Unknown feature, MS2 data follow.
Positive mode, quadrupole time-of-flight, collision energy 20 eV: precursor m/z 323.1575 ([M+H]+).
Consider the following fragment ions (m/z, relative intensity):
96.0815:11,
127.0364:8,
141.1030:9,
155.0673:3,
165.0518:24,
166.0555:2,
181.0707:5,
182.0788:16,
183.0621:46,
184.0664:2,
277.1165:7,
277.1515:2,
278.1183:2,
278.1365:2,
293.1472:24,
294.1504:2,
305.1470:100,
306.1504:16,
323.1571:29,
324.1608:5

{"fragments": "305.1470 C17H19F2N2O+, 293.1472 C16H19F2N2O+, 183.0621 C10H9F2O+, 182.0788 C10H10F2N+, 165.0518 C10H7F2+, 141.1030 C7H13N2O+, 127.0364 C7H5F2+, 96.0815 C6H10N+", "formula": "C17H20F2N2O2", "rdbe": "8", "smiles": "CCC(C#N)(CC)C(=O)NC1CCOC1c1ccc(F)c(F)c1"}
